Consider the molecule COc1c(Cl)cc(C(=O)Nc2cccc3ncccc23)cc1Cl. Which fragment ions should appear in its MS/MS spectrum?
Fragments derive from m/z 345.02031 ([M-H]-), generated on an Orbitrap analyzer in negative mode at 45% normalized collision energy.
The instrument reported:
mz,intensity,formula
41.99799,16,CNO-
124.97910,4,C6H2ClO-
144.96085,5,C6H3Cl2-
159.94788,19,C6H2Cl2O-
169.03986,10,C10H5N2O-
175.94284,2,
285.98218,44,
300.99304,15,C15H7Cl2N2O-
328.98785,100,C16H7Cl2N2O2-
329.99585,10,C16H8Cl2N2O2-
345.01914,5,C17H11Cl2N2O2-
